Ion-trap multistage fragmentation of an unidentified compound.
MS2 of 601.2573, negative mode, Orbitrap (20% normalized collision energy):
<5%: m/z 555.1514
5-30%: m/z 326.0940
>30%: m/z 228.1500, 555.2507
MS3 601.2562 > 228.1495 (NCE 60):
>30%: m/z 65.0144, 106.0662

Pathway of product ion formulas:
C32H34FN6O5- -(C18H16FN3O5)-> C14H18N3-
ADDUCT: [M+HCOO]-
FORMULA: C31H33FN6O3
CLASS: Pyrazoles
NAME: Pexmetinib
SMILES: Cc1ccc(-n2nc(C(C)(C)C)cc2NC(=O)NCc2cc(F)ccc2Oc2ccc3c(cnn3CCO)c2)cc1
